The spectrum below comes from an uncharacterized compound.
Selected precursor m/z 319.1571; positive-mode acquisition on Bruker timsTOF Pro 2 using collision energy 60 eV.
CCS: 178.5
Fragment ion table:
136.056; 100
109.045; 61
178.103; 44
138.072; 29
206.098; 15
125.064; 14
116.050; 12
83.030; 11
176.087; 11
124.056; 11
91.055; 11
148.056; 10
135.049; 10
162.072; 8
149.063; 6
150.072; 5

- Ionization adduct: [M+H]+
- Give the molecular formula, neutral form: C16H19FN4O2
- Structure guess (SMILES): C1CCN(c2cc(C)ccc2F)C(=O)C1n1cc(CCO)nn1
- Substance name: 1-(2-fluoro-5-methylphenyl)-3-[4-(2-hydroxyethyl)-1H-1,2,3-triazol-1-yl]piperidin-2-one
